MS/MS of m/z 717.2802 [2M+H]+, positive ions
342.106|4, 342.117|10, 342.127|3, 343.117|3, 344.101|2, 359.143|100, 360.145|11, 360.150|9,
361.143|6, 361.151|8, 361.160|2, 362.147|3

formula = C19H22N2O3S
fragments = 342.117 C19H20NO3S+
smiles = O=S(=O)(NC1CCCCC1C(N)=O)c1ccc(-c2ccccc2)cc1
instrument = Bruker timsTOF Pro 2
collision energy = 20 eV
ccs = 278.9
